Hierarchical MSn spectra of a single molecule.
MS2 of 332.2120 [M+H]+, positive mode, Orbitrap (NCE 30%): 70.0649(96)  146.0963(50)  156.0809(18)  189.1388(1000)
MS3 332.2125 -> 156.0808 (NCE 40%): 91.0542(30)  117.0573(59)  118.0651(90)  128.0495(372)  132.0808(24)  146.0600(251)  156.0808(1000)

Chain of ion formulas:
C22H26N3+ -(C11H16N2)-> C11H10N+
FORMULA	C22H25N3
NAME	Centhaquine
SMILES	Cc1cccc(N2CCN(CCc3ccc4ccccc4n3)CC2)c1
